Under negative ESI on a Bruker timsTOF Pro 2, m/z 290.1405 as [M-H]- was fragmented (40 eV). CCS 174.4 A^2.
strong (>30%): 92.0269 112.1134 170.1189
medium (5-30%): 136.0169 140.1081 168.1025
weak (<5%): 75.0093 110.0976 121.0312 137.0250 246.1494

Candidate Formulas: C16H21NO4 (+2.5 ppm), C14H26FNS2 (-4.4 ppm), C16H22ClN3 (-8.4 ppm); 18 CHNOPSFCl formulas within 10 ppm
Formula: C16H21NO4
Rdbe: 7
Groups: ester; amide; phenol; benzene ring
Name: [(2-methylcyclohexyl)carbamoyl]methyl 4-hydroxybenzoate
Smiles: CC1CCCCC1NC(=O)COC(=O)c1ccc(O)cc1
